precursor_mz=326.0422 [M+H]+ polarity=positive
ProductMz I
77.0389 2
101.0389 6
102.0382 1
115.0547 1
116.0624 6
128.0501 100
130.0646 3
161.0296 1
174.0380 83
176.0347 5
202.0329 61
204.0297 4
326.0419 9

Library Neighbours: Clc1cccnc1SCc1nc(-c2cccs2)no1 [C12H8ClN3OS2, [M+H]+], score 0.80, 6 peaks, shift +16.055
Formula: C16H11N3OS2
Diagnostic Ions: 77.0389 = phenyl
Rdbe: 13
Groups: thioether, benzene ring, pyridine, thiophene
Smiles: c1csc(-c2noc(CSc3ccc4ccccc4n3)n2)c1
Instrument: Bruker timsTOF Pro 2
Collision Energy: 20/40/60 eV combined
Ccs: 168.2
